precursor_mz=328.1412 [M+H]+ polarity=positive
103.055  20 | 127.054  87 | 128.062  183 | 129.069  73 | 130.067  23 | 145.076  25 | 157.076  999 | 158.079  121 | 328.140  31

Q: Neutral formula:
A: C16H17N5O3
Q: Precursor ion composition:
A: C16H18N5O3+
Q: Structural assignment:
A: O=C(CCC1NC(=O)NC1=O)NCc1ccc(-c2ccn[nH]2)cc1
Q: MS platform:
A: Bruker timsTOF Pro 2
Q: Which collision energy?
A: stepped 20/40/60 eV
Q: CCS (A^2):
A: 171.9
